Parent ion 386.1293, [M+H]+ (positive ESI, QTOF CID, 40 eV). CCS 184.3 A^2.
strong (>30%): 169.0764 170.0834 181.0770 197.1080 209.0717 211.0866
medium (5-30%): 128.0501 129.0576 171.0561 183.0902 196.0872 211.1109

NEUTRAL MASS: 385.1209
PRECURSOR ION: C18H20N5O3S+
FRAGMENTS: 129.0576 C9H7N+; 128.0501 C9H6N+
FORMULA: C18H19N5O3S
RDBE: 12
GROUPS: amide, benzene ring, pyridine
SMILES: Cc1c(C(=O)N(C)C2CCS(=O)(=O)C2)nnn1-c1cccc2cccnc12
NAME: N-(1,1-dioxo-1lambda6-thiolan-3-yl)-N,5-dimethyl-1-(quinolin-8-yl)-1H-1,2,3-triazole-4-carboxamide
